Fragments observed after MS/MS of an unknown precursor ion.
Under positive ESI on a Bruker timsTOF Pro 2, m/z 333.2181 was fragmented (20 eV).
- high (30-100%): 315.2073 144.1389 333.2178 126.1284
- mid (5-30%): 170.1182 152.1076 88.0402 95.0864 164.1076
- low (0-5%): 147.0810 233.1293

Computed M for [M+H]+: 333.2181 - 1.0073 = 332.2108
Candidates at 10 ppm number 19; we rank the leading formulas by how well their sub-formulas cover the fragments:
C19H28N2O3 +2.5 ppm, 94%
C13H29N6O2P +5.6 ppm, 92%
C14H29ClN6O +5.1 ppm, 83%
C9H26F2N8O3 +3.7 ppm, 67%
C14H28F4N2O2 +6.4 ppm, 65%
Highest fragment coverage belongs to C19H28N2O3, which deviates by +2.5 ppm and has RDBE 7.
Going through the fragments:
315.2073 C19H27N2O2+, loss of water (H2O)
170.1182 C9H16NO2+, loss of C10H13NO
164.1076 C10H14NO+, loss of C9H15NO2
152.1076 C9H14NO+, loss of C10H15NO2
147.0810 C10H11O+, loss of C9H18N2O2
144.1389 C8H18NO+, loss of C11H11NO2
126.1284 C8H16N+, loss of C11H13NO3
95.0864 C7H11+, loss of C12H18N2O3
88.0402 C3H6NO2+, loss of C16H23NO
Identified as C1Oc2c(C)cccc2CC1NC(=O)N(C)CC1CCCCC1O (molecular formula C19H28N2O3).
